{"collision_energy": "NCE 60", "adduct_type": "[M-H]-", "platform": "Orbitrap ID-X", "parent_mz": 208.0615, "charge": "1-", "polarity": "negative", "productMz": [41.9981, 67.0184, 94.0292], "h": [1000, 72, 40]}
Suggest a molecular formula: C10H11NO4
Give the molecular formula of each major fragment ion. 94.0292 C5H4NO-; 67.0184 C4H3O-; 41.9981 CNO-
Which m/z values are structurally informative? 41.9981 = cyanate
In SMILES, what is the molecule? O=C(O)C1CC(=O)N(Cc2ccco2)C1
